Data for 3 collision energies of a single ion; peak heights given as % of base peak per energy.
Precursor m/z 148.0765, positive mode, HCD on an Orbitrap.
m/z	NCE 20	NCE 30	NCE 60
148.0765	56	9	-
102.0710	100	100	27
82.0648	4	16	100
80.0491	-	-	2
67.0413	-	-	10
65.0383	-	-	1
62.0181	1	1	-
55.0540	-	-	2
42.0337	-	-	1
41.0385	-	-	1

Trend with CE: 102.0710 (C5H9FN+) dominant early, 82.0648 (C5H8N+) dominant late.
Adduct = [M+H]+
Formula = C6H10FNO2
Smiles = C1(C(=O)O)CC(F)CN1C
